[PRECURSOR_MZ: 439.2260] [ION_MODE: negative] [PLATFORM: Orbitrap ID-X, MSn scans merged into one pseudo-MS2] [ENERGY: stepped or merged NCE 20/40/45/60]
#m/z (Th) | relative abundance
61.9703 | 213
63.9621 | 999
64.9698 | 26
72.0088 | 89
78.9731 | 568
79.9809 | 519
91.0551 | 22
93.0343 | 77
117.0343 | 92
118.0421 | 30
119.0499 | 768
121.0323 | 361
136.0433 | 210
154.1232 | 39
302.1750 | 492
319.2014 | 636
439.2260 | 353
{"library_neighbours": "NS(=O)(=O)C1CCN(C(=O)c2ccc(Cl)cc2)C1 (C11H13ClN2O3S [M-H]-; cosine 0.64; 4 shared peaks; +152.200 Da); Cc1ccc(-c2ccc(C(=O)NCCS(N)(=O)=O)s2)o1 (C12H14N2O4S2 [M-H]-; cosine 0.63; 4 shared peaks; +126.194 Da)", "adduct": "[M-H]-", "candidate_formulas": "C22H36N2O5S (-2.8 ppm), C11H32F3N10O3P (-3.6 ppm), C12H32ClF3N10O2 (-4.0 ppm); 57 CHNOPSFCl formulas within 5 ppm", "formula": "C22H36N2O5S", "class": "Amino acids, peptides, and analogues", "groups": "carboxylic acid; secondary amine; sulfonamide; benzene ring; piperidine", "smiles": "c1(CC(NS(=O)(=O)CCCC)C(=O)O)ccc(OCCCCC2CCNCC2)cc1", "name": "tirofiban"}
